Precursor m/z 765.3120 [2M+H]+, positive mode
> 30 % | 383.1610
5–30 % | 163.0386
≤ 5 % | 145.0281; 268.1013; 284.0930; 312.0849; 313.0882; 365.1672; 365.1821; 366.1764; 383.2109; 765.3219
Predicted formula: C21H22N2O5
Formula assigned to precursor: C42H45N4O10+
Which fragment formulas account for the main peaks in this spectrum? 383.1610 C21H23N2O5+; 312.0849 C17H14NO5+; 163.0386 C9H7O3+
Structure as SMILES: COc1ccc(C(=O)N2CCCC2)cc1NC(=O)c1cccc(CC(=O)O)c1
Which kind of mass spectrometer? Bruker timsTOF Pro 2
Collision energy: stepped 20/40/60 eV
Collision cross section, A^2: 268.9
